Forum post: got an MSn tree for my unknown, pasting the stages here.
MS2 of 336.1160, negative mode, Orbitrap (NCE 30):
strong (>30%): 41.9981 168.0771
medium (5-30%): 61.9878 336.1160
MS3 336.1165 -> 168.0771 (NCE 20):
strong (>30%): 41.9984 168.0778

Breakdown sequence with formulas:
C16H16F2N3O3- -(C9H6F2O)-> C7H10N3O2-
ADDUCT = [M-H]-
FORMULA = C16H17F2N3O3
SMILES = O=C(CCc1cccc(F)c1F)N1CCCC(c2n[nH]c(=O)o2)C1
